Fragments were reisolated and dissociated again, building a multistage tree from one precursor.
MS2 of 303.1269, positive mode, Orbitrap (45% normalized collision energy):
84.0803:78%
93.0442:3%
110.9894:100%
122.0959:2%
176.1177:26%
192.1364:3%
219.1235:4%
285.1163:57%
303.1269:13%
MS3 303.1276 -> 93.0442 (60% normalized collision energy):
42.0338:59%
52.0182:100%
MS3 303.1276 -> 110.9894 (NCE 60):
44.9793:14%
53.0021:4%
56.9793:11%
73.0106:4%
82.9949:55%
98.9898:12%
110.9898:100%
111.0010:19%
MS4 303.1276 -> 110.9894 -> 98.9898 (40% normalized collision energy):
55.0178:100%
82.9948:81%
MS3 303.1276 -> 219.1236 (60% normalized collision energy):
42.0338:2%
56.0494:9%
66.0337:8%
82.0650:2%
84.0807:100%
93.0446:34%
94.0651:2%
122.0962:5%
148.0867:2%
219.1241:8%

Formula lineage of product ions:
C15H19N4OS+ -(C10H14N2OS)-> C5H5N2+
C15H19N4OS+ -(C10H16N4)-> C5H3OS+ -(C)-> C4H3OS+
C15H19N4OS+ -(C4H4S)-> C11H15N4O+
- Which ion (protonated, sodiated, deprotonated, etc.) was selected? [M+H]+
- Formula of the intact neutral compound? C15H18N4OS
- Predicted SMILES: O=C(NCc1nccc(N2CCCCC2)n1)c1cccs1
